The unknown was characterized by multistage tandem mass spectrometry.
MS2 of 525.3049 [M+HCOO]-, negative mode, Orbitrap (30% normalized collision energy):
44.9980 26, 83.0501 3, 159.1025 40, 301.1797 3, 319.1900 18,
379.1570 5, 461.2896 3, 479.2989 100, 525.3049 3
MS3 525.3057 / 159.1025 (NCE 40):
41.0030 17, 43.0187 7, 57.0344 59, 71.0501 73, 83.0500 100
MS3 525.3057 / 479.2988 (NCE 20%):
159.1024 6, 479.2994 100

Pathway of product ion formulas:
C28H45O9-, minus C20H30O6 gives C8H15O3-
C28H45O9-, minus CH2O2 gives C27H43O7-
Neutral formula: C27H44O7
Which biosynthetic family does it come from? Terpenoids; Steroids
Structure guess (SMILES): C(O)(CCC(C)(C)O)C(C)(O)C1CCC2(O)C3=CC(=O)C4CC(O)C(O)CC4(C)C3CCC12C
What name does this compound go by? 20-HYDROXYECDYSONE
